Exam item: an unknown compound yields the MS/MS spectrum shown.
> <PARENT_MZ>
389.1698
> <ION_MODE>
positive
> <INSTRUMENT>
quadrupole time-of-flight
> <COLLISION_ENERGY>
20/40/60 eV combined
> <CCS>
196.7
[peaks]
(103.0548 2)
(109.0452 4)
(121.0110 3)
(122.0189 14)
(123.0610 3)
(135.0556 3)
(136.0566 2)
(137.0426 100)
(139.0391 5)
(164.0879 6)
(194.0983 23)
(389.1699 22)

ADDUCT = [M+H]+
NEUTRAL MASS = 388.1621
DIAGNOSTIC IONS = 109.0452 = fluorobenzyl
FORMULA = C21H25FN2O2S
SMILES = CN(Cc1ccc(SC)cc1)C(=O)CN1CCOC(c2ccc(F)cc2)C1
